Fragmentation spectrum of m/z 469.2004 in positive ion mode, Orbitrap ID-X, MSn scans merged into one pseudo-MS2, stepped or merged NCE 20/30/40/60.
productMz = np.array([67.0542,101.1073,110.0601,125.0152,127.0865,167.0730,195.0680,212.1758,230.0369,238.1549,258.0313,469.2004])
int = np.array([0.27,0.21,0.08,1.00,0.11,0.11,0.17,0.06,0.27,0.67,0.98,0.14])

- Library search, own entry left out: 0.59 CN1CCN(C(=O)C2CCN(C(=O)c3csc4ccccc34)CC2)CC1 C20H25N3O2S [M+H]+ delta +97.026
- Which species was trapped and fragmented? [M+H]+
- What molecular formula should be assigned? C25H29ClN4O3
- Top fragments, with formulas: 258.0313 C14H9ClNO2+; 238.1549 C12H20N3O2+; 230.0369 C13H9ClNO+; 125.0152 C7H6Cl+; 67.0542 C5H7+
- Which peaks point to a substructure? 125.0152 = chlorobenzyl
- Connectivity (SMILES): CN1CCN(C(=O)C2CCN(C(=O)c3cc4occc4n3Cc3ccc(Cl)cc3)CC2)CC1
- Compound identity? 1-(1-{4-[(4-CHLOROPHENYL)METHYL]-4H-FURO[3,2-B]PYRROLE-5-CARBONYL}PIPERIDINE-4-CARBONYL)-4-METHYLPIPERAZINE
